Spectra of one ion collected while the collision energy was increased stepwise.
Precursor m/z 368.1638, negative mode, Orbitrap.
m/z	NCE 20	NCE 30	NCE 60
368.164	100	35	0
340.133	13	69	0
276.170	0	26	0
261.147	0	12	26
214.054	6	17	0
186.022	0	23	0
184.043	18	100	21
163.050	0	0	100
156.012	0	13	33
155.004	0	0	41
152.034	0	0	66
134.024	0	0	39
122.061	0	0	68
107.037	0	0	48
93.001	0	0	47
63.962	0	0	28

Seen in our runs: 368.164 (C17H26N3O4S-) tops the low-energy scan, 163.050 (C8H7N2O2-) tops the high-energy scan.
Which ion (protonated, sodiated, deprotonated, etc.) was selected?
[M-H]-
Fragmentation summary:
340.133 C15H22N3O4S-, 276.170 C15H22N3O2-, 214.054 C9H12NO3S-, 186.022 C7H8NO3S-, 184.043 C8H10NO2S-, 163.050 C8H7N2O2-, 156.012 C6H6NO2S-, 155.004 C6H5NO2S-
Composition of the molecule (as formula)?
C17H27N3O4S
What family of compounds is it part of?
Benzoic acids and derivatives
Inferred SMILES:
CCN1CCCC1CNC(=O)c1cc(S(=O)(=O)CC)c(N)cc1OC
Common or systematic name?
amisulpride
